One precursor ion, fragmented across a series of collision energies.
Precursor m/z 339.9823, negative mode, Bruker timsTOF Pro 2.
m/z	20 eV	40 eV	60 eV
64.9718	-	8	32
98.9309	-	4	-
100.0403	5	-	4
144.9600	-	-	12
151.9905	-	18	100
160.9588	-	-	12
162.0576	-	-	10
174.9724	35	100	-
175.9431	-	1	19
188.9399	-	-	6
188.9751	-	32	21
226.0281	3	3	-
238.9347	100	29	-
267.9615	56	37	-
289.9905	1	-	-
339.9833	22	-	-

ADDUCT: [M-H]-
FRAGMENTS: 267.9615 C8H8Cl2NO3S-; 238.9347 C7H5Cl2O3S-; 174.9724 C7H5Cl2O-; 64.9718 HO2S-
FORMULA: C11H13Cl2NO5S
SMILES: COc1ccc(S(=O)(=O)N(C)C(C)C(=O)O)c(Cl)c1Cl
